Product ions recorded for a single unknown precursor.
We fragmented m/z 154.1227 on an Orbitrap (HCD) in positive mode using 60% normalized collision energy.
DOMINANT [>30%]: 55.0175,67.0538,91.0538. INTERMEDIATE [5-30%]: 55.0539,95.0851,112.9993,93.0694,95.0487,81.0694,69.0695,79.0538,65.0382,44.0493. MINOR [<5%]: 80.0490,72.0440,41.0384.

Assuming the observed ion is [M+H-H2O]+, M is 154.1227 + 17.0033 = 171.1260 Da.
The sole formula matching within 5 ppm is C9H17NO2, at +0.3 ppm with RDBE 2.
Can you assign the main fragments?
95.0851 C7H11+, loss of C2H5NO
95.0487 C6H7O+, loss of C3H9N
93.0694 C7H9+, loss of C2H7NO
81.0694 C6H9+, loss of C3H7NO
79.0538 C6H7+, loss of C3H9NO
69.0695 C5H9+, loss of C4H7NO
67.0538 C5H7+, loss of C4H9NO
55.0539 C4H7+, loss of C5H9NO
55.0175 C3H3O+, loss of C6H13N
Suggested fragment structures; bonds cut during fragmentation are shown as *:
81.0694 *C1(*)CCCCC1
79.0538 *C1(*)CCCCC1
69.0695 *CCCCC*
67.0538 *CCCCC*
Answer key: gabapentin (C9H17NO2); SMILES C1CCCC(CN)(CC(=O)O)C1
